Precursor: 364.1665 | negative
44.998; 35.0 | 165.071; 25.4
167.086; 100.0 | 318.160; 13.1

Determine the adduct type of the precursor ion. [M+HCOO]-
Which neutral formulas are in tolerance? C12H22F5N3O (0.0 ppm), C20H21N3O (-0.5 ppm), C10H19F2N9O (+0.7 ppm), C15H21F4N3 (+3.6 ppm); 12 CHNOPSFCl formulas within 5 ppm
Determine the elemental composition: C20H21N3O
Can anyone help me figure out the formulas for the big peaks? 318.160 C20H20N3O-; 167.086 C13H11-; 165.071 C13H9-
Translate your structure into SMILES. O=C(NCCCn1ccnc1)C(c1ccccc1)c1ccccc1
Which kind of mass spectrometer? Orbitrap ID-X, MSn scans merged into one pseudo-MS2
CE: NCE 15/20/40/60 merged
